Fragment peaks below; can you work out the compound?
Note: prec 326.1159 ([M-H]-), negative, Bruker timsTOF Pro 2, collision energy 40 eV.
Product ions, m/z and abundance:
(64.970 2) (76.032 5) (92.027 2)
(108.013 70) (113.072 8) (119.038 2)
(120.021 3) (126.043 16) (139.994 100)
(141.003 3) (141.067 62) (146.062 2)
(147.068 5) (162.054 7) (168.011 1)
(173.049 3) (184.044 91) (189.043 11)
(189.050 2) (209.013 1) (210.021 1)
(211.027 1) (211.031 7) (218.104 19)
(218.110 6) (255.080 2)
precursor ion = C14H20N3O4S-
formula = C14H21N3O4S
groups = amide, sulfonamide, benzene ring
smiles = CCNC(=O)C(C)NC(=O)c1ccc(S(=O)(=O)N(C)C)cc1
